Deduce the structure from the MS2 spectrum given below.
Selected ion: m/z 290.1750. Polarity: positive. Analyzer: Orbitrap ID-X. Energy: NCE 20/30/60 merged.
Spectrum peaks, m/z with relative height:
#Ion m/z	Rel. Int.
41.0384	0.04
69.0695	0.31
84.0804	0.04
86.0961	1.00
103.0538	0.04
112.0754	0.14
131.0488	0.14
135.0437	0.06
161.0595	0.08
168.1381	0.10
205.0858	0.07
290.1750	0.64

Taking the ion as [M+H]+, the neutral mass is 290.1750 - 1.0073 = 289.1677 Da.
How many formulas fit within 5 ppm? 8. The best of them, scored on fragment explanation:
C17H23NO3 -0.2 ppm, 100%
C10H23N7OS -2.6 ppm, 88%
C12H24ClN5O +2.7 ppm, 87%
Note: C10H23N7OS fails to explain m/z 135.0437, but C17H23NO3 accounts for it as C8H7O2+.
Note: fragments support C17H23NO3 best. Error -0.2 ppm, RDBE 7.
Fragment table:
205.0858 C12H13O3+, loss of piperidine (C5H11N)
168.1381 C10H18NO+, loss of C7H6O2
161.0595 C10H9O2+, loss of C7H15NO
131.0488 C9H7O+, loss of C8H17NO2
112.0754 C6H10NO+, loss of C11H14O2
86.0961 C5H12N+, loss of C12H12O3
69.0695 C5H9+, loss of C12H15NO3
Predicted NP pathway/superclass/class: Alkaloids / Lysine alkaloids
Conclusion: Tetrahydropiperine, C17H23NO3, O=C(CCCCc1ccc2c(c1)OCO2)N1CCCCC1.
